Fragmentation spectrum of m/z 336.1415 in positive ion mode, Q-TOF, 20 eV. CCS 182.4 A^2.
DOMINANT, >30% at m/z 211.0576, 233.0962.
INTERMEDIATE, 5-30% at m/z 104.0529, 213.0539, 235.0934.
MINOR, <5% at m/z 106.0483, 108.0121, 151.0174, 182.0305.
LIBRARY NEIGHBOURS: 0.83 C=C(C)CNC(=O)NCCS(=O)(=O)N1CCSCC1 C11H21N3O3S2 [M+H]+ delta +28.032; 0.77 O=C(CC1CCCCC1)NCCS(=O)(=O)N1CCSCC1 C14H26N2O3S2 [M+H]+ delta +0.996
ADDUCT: [M+H]+
NEUTRAL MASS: 335.1337
CANDIDATE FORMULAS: C13H25N3O3S2 (+1.5 ppm), C18H19F2NO3 (+2.8 ppm), C9H23ClFN5O5 (-8.8 ppm), C8H23F2N7OS2 (-9.3 ppm); 51 CHNOPSFCl formulas within 10 ppm
FORMULA: C13H25N3O3S2
PRECURSOR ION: C13H26N3O3S2+
SMILES: O=C(NCCS(=O)(=O)N1CCSCC1)NC1CCCCC1
NAME: 1-cyclohexyl-3-[2-(thiomorpholine-4-sulfonyl)ethyl]urea
